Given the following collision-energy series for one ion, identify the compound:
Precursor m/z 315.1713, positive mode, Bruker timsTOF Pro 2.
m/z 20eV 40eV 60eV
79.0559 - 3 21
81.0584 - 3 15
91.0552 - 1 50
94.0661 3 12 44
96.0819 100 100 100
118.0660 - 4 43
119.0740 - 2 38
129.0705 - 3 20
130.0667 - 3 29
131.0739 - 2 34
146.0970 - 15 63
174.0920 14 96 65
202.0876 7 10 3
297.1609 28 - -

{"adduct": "[M+H]+", "fragments": "297.1609 C18H21N2O2+; 174.0920 C11H12NO+; 146.0970 C10H12N+; 131.0739 C9H9N+; 130.0667 C9H8N+; 129.0705 C10H9+; 119.0740 C8H9N+; 118.0660 C8H8N+", "formula": "C18H22N2O3", "smiles": "C(C(=O)N1CC(O)C2(CC2)C1)c1cccc(N2CCCC2=O)c1"}
